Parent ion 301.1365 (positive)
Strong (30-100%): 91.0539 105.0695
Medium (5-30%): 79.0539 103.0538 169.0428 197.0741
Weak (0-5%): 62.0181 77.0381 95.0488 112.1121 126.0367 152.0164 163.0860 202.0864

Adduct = [M+H]+
Candidate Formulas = C17H20N2OS (-1.4 ppm), C11H19F3N2O4 (-1.6 ppm), C19H21ClO (+3.8 ppm), C18H21O2P (+4.4 ppm); 16 CHNOPSFCl formulas within 5 ppm
Formula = C17H20N2OS
Smiles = CCSc1nc(=O)n(CCc2ccccc2)c2c1CCC2
Instrument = Orbitrap ID-X
Collision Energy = NCE 60
